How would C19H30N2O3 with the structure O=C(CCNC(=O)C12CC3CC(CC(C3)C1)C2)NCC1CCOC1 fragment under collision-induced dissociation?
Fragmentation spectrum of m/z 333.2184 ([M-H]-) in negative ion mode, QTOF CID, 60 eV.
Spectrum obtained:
[
112.074; 5
154.085; 8
178.124; 100
]
